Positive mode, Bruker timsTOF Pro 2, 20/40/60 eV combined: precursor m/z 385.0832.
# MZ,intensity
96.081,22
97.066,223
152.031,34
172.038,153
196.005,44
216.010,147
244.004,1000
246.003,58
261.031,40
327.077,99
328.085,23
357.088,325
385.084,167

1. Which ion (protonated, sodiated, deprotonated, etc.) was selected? [M+H-NH3]+
2. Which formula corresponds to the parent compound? C17H18F3N3O3S
3. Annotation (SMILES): Cc1c(C(=O)NCC2(C(N)=O)CCOCC2)sc2nc(C(F)(F)F)ccc12
